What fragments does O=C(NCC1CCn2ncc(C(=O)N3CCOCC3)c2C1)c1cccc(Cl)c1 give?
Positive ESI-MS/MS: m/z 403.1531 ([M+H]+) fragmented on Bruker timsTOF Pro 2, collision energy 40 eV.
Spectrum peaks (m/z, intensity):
large (>30%): 298.0750 [C16H13ClN3O+]	316.0855 [C16H15ClN3O2+] | medium (5-30%): 138.9953 [C7H4ClO+]	161.0715 [C9H9N2O+]	179.0824 [C9H11N2O2+] | small (<5%): 263.1059	270.0436 [C14H9ClN3O+]
